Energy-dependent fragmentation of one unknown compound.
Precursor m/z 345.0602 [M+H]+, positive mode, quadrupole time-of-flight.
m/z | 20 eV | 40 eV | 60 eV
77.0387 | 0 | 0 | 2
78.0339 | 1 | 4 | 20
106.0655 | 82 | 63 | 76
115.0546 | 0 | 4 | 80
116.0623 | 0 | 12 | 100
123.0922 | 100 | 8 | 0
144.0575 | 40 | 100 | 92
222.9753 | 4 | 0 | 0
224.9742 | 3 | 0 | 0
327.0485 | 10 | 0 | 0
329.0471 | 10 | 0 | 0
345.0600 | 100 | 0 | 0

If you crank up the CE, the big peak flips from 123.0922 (C7H11N2+) to 116.0623 (C9H8+).
Give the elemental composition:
C17H17BrN2O
Give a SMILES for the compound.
CC(NC(=O)C1CC1c1ccc(Br)cc1)c1ccccn1
Which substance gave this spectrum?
2-(4-bromophenyl)-N-[1-(pyridin-2-yl)ethyl]cyclopropane-1-carboxamide
